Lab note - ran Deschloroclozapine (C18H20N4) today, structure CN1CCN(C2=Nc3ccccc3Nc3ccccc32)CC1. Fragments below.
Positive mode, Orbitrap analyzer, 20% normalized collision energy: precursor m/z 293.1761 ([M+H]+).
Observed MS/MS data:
84.0808:13 236.1184:54 262.1341:2 293.1763:100
